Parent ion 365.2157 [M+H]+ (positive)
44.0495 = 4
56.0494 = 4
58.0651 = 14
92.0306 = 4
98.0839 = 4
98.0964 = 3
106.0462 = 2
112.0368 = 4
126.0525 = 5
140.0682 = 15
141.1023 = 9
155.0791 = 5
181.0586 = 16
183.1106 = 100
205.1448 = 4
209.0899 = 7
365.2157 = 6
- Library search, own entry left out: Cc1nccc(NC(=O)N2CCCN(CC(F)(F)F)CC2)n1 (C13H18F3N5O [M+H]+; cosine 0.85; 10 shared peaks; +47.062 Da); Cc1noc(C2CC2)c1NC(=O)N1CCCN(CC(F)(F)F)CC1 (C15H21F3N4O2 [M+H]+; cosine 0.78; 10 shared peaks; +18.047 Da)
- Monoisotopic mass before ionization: 364.2086
- Anyone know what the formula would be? C16H27F3N4O2
- Assign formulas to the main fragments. 209.0899 C8H12F3N2O+, 183.1106 C7H14F3N2+, 181.0586 C6H8F3N2O+, 155.0791 C5H10F3N2+, 141.1023 C7H13N2O+, 140.0682 C5H9F3N+, 126.0525 C4H7F3N+, 58.0651 C3H8N+
- What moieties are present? amide, tertiary amine, urea, piperidine, trifluoromethyl
- Structure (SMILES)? CC(=O)N1CCC(CNC(=O)N2CCCN(CC(F)(F)F)CC2)CC1
- Instrument: Orbitrap ID-X, MSn scans merged into one pseudo-MS2
- Which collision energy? NCE 20/30/40/60 merged
